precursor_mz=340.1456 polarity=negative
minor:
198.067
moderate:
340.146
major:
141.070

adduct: [M-H]-
candidate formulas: C22H19N3O (+0.2 ppm), C14H21ClFN7 (-0.7 ppm), C13H28ClN3O3S (-3.3 ppm), C9H24ClN9OS (+4.6 ppm); 23 CHNOPSFCl formulas within 5 ppm
formula: C22H19N3O
fragments: 141.070 C11H9-
rdbe: 15
smiles: Cc1nc2ccc(NC(=O)Cc3cccc4ccccc34)cc2nc1C
instrument: Orbitrap ID-X
collision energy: NCE 20
